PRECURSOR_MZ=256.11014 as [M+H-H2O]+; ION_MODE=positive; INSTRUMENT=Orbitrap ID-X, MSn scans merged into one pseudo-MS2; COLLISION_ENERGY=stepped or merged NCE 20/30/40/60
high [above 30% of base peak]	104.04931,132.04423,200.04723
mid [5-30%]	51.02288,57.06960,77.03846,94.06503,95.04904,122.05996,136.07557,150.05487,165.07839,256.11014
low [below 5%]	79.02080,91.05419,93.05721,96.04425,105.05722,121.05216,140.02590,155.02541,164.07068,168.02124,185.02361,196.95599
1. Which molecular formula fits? C13H20ClNO3
2. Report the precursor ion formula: C13H19ClNO2+
3. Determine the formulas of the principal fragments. 200.04723 C9H11ClNO2+, 165.07839 C9H11NO2+, 150.05487 C8H8NO2+, 132.04423 C8H6NO+, 57.06960 C4H9+
4. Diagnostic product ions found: 77.03846 = phenyl, 57.06960 = butyl cation
5. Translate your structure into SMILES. COc1c(O)ccc(C(O)CNC(C)(C)C)c1Cl
